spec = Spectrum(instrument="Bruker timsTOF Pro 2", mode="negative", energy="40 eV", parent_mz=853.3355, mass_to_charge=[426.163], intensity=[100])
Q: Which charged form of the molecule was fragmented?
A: [2M-H]-
Q: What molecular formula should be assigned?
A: C20H24F3N3O4
